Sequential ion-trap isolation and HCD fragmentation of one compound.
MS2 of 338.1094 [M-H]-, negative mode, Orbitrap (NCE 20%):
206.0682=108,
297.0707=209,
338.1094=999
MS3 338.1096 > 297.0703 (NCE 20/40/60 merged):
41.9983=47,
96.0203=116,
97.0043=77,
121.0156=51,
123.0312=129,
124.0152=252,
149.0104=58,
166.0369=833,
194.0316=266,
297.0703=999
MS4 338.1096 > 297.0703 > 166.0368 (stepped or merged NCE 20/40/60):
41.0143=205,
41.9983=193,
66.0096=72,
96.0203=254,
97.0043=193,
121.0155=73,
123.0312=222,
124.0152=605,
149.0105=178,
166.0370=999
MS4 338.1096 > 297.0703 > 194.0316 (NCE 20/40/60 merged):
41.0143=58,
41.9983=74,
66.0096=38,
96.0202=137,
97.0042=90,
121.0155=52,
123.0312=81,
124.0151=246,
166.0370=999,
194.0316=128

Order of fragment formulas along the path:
C13H16N5O6- -(C3H5)-> C10H11N5O6- -(C5H7O4)-> C5H4N5O2-
C13H16N5O6- -(C3H5)-> C10H11N5O6- -(C4H7O3)-> C6H4N5O3-
formula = C13H17N5O6
smiles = C=CCn1c(=O)n(C2OC(CO)C(O)C2O)c2[nH]c(N)nc(=O)c21
